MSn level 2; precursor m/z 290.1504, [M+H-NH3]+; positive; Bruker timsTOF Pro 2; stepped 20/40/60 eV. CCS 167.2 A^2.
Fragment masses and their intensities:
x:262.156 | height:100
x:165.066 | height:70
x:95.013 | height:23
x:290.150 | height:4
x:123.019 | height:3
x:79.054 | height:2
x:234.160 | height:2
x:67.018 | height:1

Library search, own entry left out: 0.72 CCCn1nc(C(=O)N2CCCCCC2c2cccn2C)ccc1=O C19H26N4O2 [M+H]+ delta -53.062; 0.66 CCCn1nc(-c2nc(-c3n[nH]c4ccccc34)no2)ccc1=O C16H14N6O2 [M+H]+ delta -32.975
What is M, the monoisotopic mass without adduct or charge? 306.1692
Which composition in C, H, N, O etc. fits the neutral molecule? C15H22N4O3
Give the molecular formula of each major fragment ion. 262.156 C14H20N3O2+; 165.066 C8H9N2O2+; 123.019 C5H3N2O2+
Compound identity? N-(1-carbamoylcyclopentyl)-N-methyl-6-oxo-1-propyl-1,6-dihydropyridazine-3-carboxamide
Compound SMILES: CCCn1nc(C(=O)N(C)C2(C(N)=O)CCCC2)ccc1=O
